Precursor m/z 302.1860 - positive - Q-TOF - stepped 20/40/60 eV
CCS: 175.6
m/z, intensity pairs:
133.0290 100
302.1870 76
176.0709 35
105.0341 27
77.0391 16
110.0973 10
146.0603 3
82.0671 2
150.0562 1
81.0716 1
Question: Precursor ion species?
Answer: [M+H]+
Question: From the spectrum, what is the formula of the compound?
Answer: C17H23N3O2
Question: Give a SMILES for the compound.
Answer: O=C(NC1CCNC12CCC2)c1cccc2c1OCCNC2
Question: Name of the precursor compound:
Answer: N-{5-azaspiro[3.4]octan-8-yl}-2,3,4,5-tetrahydro-1,4-benzoxazepine-9-carboxamide
